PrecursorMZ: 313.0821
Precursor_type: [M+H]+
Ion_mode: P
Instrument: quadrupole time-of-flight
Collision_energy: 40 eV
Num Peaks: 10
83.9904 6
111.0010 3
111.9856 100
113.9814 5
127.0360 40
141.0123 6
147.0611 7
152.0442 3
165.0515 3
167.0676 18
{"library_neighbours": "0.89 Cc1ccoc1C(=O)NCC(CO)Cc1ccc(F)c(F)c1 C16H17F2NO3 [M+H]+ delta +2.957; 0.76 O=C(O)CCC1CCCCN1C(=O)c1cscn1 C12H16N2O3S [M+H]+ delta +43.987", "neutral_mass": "312.0744", "formula": "C14H14F2N2O2S", "smiles": "O=C(NCC(CO)Cc1ccc(F)c(F)c1)c1cscn1"}
